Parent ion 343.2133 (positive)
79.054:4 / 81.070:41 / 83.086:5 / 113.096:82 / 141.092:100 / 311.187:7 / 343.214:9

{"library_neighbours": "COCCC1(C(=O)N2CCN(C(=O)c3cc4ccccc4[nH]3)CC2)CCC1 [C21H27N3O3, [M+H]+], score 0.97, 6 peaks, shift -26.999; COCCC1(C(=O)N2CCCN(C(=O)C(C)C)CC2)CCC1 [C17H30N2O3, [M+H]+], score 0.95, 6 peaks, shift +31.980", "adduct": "[M+H]+", "formula": "C19H26N4O2", "fragments": "141.092 C8H13O2+; 113.096 C7H13O+; 81.070 C6H9+", "smiles": "COCCC1(C(=O)N2CCC(Nc3ccc(C#N)cn3)CC2)CCC1", "instrument": "Bruker timsTOF Pro 2", "collision_energy": "20 eV", "ccs": "186.5"}
